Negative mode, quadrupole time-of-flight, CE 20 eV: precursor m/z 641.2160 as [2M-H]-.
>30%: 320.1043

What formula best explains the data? C18H15N3O3.
